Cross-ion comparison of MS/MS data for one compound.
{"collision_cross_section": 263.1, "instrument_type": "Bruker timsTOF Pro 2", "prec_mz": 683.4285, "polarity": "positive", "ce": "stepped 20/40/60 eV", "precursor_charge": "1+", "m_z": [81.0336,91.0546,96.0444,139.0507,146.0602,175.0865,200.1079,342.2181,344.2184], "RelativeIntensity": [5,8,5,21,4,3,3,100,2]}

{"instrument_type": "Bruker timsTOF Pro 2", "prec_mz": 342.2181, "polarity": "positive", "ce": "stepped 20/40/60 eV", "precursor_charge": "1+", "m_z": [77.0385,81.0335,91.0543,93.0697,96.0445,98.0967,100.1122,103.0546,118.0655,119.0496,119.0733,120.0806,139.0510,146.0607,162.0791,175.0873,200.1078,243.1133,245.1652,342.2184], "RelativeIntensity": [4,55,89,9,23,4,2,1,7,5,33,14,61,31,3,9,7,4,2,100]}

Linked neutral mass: 341.2106 from 683.4285 as [2M+H]+; 341.2108 from 342.2181 as [M+H]+
Suggest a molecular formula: C20H27N3O2
Identify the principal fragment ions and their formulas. from the [2M+H]+ precursor, 342.2181 C20H28N3O2+; 139.0507 C6H7N2O2+; 96.0444 C5H6NO+; 91.0546 C7H7+; 81.0336 C5H5O+
SMILES: CC1CCN(Cc2ccc(CNC(=O)NCc3ccco3)cc2)CC1
